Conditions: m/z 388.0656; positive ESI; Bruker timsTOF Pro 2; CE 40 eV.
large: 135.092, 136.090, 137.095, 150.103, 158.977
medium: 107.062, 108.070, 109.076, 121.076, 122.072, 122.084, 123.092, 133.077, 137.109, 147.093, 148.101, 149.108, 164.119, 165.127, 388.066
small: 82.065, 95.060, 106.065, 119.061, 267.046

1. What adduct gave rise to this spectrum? [M+H]+
2. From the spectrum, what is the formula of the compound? C16H19Cl2N3O2S
3. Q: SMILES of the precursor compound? CN(C1CCCc2c1cnn2C)S(=O)(=O)Cc1ccc(Cl)cc1Cl
